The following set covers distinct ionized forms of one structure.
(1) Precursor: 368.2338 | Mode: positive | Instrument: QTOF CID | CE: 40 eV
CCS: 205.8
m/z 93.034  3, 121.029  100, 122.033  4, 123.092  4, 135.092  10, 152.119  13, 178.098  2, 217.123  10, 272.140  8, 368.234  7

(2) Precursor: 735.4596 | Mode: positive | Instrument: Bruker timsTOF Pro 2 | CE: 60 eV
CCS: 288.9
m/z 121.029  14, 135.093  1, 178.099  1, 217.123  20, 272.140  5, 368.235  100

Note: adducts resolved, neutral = 367.2265 from 368.2338 as [M+H]+; 367.2262 from 735.4596 as [2M+H]+.
So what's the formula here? C22H29N3O2. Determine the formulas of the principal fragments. from the [M+H]+ precursor, 272.140 C15H18N3O2+; 217.123 C14H17O2+; 152.119 C8H14N3+; 135.092 C8H11N2+; 121.029 C7H5O2+. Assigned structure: Cn1cc(C2CCN(C(=O)c3ccc(OCC4CCCCC4)cc3)C2)cn1.
